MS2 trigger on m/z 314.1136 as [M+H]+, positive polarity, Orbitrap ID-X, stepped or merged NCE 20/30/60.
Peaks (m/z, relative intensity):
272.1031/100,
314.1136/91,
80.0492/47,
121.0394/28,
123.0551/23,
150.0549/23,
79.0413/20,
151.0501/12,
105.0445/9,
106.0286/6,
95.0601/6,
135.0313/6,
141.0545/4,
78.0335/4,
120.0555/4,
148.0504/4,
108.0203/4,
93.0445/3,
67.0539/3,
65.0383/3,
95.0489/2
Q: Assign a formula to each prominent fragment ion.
272.1031 C14H14N3O3+; 150.0549 C8H8NO2+; 123.0551 C6H7N2O+; 121.0394 C6H5N2O+; 106.0286 C6H4NO+; 105.0445 C6H5N2+; 80.0492 C5H6N+; 79.0413 C5H5N+
What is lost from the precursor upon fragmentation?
C2H2O (ketene) to 272.1031
Provide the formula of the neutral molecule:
C16H15N3O4
RDB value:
11
Structure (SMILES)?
COc1cc(C=NNC(=O)c2ccncc2)ccc1OC(C)=O
